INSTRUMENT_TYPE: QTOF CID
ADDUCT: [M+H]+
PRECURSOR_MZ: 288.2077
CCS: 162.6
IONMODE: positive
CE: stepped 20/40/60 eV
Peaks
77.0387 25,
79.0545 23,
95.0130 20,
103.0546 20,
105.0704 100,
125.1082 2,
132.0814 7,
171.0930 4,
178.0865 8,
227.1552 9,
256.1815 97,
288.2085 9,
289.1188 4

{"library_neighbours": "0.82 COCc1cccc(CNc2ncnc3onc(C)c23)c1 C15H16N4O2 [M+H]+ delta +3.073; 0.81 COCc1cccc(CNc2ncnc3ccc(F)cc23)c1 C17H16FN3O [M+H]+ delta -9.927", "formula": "C17H25N3O", "precursor_ion": "C17H26N3O+", "diagnostic_ions": "77.0387 = phenyl", "groups": "methoxy, secondary amine, benzene ring, pyrazole", "smiles": "COCc1cccc(CNCc2c[nH]nc2C(C)(C)C)c1"}
